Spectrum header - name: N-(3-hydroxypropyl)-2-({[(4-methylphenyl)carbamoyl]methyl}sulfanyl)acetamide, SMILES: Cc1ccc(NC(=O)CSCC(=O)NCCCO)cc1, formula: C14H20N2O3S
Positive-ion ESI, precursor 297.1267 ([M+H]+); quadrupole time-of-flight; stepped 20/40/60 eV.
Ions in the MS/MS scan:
- +++, 30-100%: 172.043, 190.054, 120.081, 132.048, 162.059, 88.022
- ++, 5-30%: 144.048, 194.064, 116.017, 279.117, 130.032, 297.127
Collision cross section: 175.2
